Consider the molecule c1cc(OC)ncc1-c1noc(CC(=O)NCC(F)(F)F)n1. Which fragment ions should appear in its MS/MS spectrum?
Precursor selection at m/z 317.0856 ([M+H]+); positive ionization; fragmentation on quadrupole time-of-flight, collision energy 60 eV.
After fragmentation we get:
80.037   21
91.029   11
103.029   32
106.010   19
107.048   28
108.032   13
119.024   14
120.032   14
135.043   26
135.056   100
136.027   49
151.051   41
Collision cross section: 172.9
